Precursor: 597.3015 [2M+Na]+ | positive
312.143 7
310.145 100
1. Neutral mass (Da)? 287.1555
2. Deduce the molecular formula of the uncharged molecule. C14H25NO3S
3. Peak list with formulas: 310.145 C14H25NNaO3S+
4. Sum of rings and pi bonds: 3
5. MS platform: Bruker timsTOF Pro 2
6. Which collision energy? 20 eV
7. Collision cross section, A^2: 246.8
